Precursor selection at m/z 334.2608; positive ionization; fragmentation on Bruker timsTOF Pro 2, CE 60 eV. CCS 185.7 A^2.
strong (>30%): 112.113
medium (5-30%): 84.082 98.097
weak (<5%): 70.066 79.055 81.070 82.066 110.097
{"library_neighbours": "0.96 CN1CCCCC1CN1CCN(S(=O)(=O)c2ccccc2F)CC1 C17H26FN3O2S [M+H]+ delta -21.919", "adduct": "[M+H]+", "candidate_formulas": "C15H32FN5O2 (-1.4 ppm), C18H31N5O (+2.0 ppm), C16H36N3O2P (-3.0 ppm), C17H35NO5 (+6.0 ppm); 7 CHNOPSFCl formulas within 10 ppm", "formula": "C18H31N5O", "fragments": "112.113 C7H14N+, 98.097 C6H12N+, 84.082 C5H10N+", "smiles": "COc1nc(C)nc(N2CCN(CC3CCCCN3C)CC2)c1C"}
